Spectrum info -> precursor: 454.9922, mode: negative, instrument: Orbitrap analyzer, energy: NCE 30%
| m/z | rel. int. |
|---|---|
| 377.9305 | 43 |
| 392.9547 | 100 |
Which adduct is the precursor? [M-H]-. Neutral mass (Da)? 456.0000. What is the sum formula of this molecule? C17H15BrClFN4O3. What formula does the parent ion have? C17H14BrClFN4O3-. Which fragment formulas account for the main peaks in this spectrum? 392.9547 C15H8BrClFN4O-. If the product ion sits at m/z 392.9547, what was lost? C2H6O2. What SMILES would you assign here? Cn1cnc2c(F)c(Nc3ccc(Br)cc3Cl)c(C(=O)NOCCO)cc21. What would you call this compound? Selumetinib.
